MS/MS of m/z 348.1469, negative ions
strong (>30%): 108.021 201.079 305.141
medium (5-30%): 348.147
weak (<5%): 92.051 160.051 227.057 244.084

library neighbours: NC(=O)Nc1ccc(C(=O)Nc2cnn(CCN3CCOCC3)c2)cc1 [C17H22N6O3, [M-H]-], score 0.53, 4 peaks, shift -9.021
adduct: [M-H]-
formula: C19H19N5O2
smiles: NC(=O)Nc1cccc(C(=O)Nc2ccnn2CCc2ccccc2)c1
instrument: Bruker timsTOF Pro 2
collision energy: 20/40/60 eV combined
ccs: 186.6
